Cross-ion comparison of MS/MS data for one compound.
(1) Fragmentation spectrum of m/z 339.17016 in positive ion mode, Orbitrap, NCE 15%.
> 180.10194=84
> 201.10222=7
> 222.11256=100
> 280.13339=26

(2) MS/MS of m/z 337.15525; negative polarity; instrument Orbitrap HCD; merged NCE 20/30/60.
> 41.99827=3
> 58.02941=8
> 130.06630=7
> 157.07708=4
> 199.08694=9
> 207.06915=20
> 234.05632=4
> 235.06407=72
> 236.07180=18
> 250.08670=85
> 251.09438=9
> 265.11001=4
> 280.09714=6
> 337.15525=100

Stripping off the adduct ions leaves 338.1629 from 339.17016 as [M+H]+; 338.1625 from 337.15525 as [M-H]-.
FORMULA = C20H22N2O3
FRAGMENTS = from the [M-H]- precursor, 251.09438 C16H13NO2-, 250.08670 C16H12NO2-, 199.08694 C12H11N2O-, 130.06630 C9H8N-, 58.02941 C2H4NO-
SMILES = COc1cccc(C(CNC(C)=O)c2c[nH]c3ccccc23)c1OC
